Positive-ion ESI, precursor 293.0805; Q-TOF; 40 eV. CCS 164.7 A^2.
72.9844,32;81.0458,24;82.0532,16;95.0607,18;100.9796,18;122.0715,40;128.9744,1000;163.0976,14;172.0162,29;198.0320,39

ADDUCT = [M+H]+
NEUTRAL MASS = 292.0727
CANDIDATE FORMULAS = C13H13ClN4O2 (+1.8 ppm), C9H11F3N6S (+4.9 ppm), C11H9F5N4 (-5.2 ppm); 58 CHNOPSFCl formulas within 10 ppm
FORMULA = C13H13ClN4O2
FRAGMENTS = 198.0320 C9H9ClNO2+; 128.9744 C5H2ClO2+; 122.0715 C6H8N3+; 72.9844 C3H2Cl+
SMILES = O=C(c1ccc(Cl)o1)N1CCN(c2cnccn2)CC1
